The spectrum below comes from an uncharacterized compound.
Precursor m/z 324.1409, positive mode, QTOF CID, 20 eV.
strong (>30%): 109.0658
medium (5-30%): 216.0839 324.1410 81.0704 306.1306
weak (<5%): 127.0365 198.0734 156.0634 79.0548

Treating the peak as [M+H]+ leaves a neutral of 324.1409 - 1.0073 = 323.1336 Da.
formula_candidates=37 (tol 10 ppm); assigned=C17H19F2NO3; error=+1.0 ppm; rdbe=8
Main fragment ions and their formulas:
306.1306 C17H18F2NO2+, loss of water (H2O)
216.0839 C10H12F2NO2+, loss of C7H8O
198.0734 C10H10F2NO+, loss of C7H10O2
156.0634 C8H8F2N+, loss of C9H12O3
127.0365 C7H5F2+, loss of C10H15NO3
81.0704 C6H9+, loss of C11H11F2NO3
Conclusion: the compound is OC(=O)CCN(Cc1ccc(F)c(F)c1)C(=O)C1C2CCCC21, formula C17H19F2NO3.
